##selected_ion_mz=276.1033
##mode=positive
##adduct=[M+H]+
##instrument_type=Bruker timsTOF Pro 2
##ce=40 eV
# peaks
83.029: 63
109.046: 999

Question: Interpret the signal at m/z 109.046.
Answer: C7H6F+
Question: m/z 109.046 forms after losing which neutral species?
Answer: C8H9NO3
Question: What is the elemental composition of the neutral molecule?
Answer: C15H14FNO3
Question: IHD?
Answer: 9
Question: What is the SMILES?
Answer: CCOc1ncccc1C(=O)OCc1ccc(F)cc1
